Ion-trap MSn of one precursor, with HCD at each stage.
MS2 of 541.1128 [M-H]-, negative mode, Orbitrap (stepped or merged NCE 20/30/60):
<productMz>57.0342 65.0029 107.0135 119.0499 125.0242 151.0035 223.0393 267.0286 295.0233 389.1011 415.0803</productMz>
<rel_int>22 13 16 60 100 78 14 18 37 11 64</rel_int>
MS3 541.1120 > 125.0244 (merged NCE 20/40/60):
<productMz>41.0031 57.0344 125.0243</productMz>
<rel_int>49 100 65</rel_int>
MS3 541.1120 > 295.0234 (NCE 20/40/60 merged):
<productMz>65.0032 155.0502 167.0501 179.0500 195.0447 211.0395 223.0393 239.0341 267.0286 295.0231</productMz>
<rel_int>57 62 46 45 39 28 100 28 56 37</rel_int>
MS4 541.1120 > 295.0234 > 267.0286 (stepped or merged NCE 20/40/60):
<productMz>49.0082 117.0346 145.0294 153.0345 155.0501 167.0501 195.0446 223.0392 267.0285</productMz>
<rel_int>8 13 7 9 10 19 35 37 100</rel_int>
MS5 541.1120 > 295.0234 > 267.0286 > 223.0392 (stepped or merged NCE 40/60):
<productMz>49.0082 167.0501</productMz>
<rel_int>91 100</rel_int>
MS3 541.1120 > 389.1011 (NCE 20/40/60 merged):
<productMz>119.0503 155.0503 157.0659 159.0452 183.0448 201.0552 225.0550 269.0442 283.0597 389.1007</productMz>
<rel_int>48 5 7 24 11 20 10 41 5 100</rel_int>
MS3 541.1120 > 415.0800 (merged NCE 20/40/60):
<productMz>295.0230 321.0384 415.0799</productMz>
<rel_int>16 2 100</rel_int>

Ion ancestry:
C30H21O10- -(C24H16O7)-> C6H5O3-
C30H21O10- -(C14H14O4)-> C16H7O6- -(CO)-> C15H7O5- -(CO2)-> C14H7O3-
C30H21O10- -(C7H4O4)-> C23H17O6-
C30H21O10- -(C6H6O3)-> C24H15O7-
Q: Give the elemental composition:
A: C30H22O10
Q: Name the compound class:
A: Flavonoids / Biflavonoids and polyflavonoids
Q: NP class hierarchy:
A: Shikimates and Phenylpropanoids > Flavonoids > Flavanones
Q: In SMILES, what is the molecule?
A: O=C1CC(c2ccc(O)cc2)Oc2c1c(O)cc(O)c2C1C(=O)c2c(O)cc(O)cc2OC1c1ccc(O)cc1
Q: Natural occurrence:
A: Garcinia multiflora, Garcinia kola, Garcinia dulcis and 6 more
